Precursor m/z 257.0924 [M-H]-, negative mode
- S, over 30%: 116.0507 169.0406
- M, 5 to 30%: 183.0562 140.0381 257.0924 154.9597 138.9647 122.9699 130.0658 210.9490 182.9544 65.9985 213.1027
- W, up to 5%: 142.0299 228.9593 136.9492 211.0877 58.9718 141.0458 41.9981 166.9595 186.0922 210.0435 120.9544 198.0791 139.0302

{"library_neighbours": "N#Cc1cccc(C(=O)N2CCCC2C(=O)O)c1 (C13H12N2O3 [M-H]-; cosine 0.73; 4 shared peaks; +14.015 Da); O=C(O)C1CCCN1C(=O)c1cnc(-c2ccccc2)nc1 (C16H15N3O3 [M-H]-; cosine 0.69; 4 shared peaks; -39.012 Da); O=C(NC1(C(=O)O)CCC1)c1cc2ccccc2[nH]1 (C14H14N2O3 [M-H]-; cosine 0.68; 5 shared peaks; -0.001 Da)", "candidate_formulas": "C10H18F3O2P (+0.1 ppm), C8H15N6O2P (+1.0 ppm), C9H14F4N2O2 (+2.1 ppm), C14H14N2O3 (-3.0 ppm), C6H16ClFN6O2 (-4.1 ppm); 11 CHNOPSFCl formulas within 5 ppm", "formula": "C14H14N2O3", "fragments": "213.1027 C13H13N2O-; 183.0562 C11H7N2O-; 169.0406 C10H5N2O-; 142.0299 C9H4NO-; 140.0381 C9H4N2-; 130.0658 C9H8N-; 116.0507 C8H6N-; 65.9985 C3NO-", "diagnostic_ions": "41.9981 = cyanate", "groups": "carboxylic acid, amide, benzene ring, indole", "smiles": "Cn1cc(C(=O)NC2(C(=O)O)CC2)c2ccccc21", "instrument": "Orbitrap ID-X, MSn scans merged into one pseudo-MS2", "collision_energy": "stepped or merged NCE 20/30/40/60"}
